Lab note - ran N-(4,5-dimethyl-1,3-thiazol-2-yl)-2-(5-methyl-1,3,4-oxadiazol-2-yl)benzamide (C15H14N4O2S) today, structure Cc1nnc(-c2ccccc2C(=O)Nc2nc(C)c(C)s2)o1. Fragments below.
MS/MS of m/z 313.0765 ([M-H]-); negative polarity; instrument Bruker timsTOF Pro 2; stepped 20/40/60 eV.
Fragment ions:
# dominant (above 30% of base peak)
271.0658 [C13H11N4OS-]
# intermediate (5-30%)
102.0343 [C7H4N-]	126.0255 [C5H6N2S-]	128.0713	145.0407 [C8H5N2O-]	267.0886	313.0773 [C15H13N4O2S-]
# minor (below 5%)
125.0169 [C5H5N2S-]	256.0550	266.0854
Ion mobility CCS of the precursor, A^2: 244.7
